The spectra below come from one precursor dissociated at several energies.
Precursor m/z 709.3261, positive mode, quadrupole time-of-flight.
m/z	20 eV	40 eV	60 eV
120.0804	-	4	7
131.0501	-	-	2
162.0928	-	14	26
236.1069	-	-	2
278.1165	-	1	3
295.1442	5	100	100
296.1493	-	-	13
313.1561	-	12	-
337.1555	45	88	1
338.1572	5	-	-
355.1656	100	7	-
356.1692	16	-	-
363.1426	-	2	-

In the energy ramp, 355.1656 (C20H23N2O4+) starts as the base peak and 295.1442 (C18H19N2O2+) ends as it.
adduct: [2M+H]+
fragments: 355.1656 C20H23N2O4+, 337.1555 C20H21N2O3+, 313.1561 C18H21N2O3+, 295.1442 C18H19N2O2+, 162.0928 C10H12NO+
formula: C20H22N2O4
smiles: CC(=O)Nc1cccc(C(C)NC(=O)CCc2ccc(C(=O)O)cc2)c1
